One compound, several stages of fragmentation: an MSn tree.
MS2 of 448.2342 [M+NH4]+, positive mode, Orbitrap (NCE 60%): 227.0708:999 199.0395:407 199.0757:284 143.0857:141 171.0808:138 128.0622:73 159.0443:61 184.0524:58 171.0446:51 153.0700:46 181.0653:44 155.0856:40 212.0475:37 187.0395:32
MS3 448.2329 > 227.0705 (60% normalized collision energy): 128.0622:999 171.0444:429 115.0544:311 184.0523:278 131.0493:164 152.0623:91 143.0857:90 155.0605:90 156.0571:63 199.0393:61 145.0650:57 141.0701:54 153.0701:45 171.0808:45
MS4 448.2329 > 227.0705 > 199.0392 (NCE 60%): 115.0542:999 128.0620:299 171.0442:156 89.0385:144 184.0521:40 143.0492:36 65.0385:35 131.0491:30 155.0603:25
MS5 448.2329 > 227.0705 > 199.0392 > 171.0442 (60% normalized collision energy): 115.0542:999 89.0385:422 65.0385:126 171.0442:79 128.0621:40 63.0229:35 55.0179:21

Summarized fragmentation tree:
C24H34NO7+ -(C10H23NO4)-> C14H11O3+ -(C2H4)-> C12H7O3+ -(CO)-> C11H7O2+
1. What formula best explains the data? C24H30O7
2. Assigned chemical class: Phenylpropanoids and polyketides > Coumarins and derivatives > Furanocoumarins
3. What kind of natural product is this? Shikimates and Phenylpropanoids > Coumarins > Furocoumarins
4. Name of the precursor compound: Athamantin
5. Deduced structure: o1c(=O)ccc2ccc3c(c12)C(OC(=O)CC(C)C)C(C(C)(C)OC(=O)CC(C)C)O3
6. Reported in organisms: Peucedanum oreoselinum, Oreoselinum nigrum
